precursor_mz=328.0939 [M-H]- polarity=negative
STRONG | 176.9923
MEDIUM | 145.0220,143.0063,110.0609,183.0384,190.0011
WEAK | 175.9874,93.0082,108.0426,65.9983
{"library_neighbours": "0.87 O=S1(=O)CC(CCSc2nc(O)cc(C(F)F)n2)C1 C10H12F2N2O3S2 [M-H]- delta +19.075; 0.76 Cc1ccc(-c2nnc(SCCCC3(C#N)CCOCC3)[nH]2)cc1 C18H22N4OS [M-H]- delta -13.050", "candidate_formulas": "C16H15N3O5 (0.0 ppm), C14H17F2N3O2S (+0.7 ppm), C10H21Cl2N5O3 (-2.9 ppm), C13H16FN3O6 (-3.5 ppm), C9H17F6N3OS (+4.6 ppm); 62 CHNOPSFCl formulas within 10 ppm", "formula": "C14H17F2N3O2S", "rdbe": "7", "groups": "nitrile, thioether, pyrimidine", "smiles": "N#CC1(CCCSc2nc(O)cc(C(F)F)n2)CCOCC1", "instrument": "Bruker timsTOF Pro 2", "collision_energy": "60 eV", "ccs": "184.0"}
